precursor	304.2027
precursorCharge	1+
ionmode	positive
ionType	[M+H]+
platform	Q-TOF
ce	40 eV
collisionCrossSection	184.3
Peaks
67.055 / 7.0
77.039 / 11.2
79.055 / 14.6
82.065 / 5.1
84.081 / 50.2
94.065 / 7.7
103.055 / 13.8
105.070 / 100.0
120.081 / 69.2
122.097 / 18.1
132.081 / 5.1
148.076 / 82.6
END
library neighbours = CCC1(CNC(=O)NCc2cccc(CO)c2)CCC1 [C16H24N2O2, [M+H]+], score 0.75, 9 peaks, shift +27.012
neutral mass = 303.1947
formula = C17H25N3O2
precursor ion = C17H26N3O2+
smiles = CCc1cccc(NC(=O)C(=O)NCC(C2CC2)N(C)C)c1
